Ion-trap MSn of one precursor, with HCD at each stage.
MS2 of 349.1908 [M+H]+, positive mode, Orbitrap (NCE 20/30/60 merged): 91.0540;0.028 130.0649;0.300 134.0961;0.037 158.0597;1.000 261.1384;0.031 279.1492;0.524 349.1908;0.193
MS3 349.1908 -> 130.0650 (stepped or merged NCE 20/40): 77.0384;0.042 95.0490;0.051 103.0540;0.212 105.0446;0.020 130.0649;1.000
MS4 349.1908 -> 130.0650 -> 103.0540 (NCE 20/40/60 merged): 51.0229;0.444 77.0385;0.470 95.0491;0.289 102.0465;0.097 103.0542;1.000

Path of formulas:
C22H25N2O2+ -(C13H17NO2)-> C9H8N+ -(CHN)-> C8H7+
Write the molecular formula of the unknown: C22H24N2O2
In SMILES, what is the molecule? CCCC(=O)N(Cc1cc2ccccc2[nH]c1=O)c1ccc(C)c(C)c1
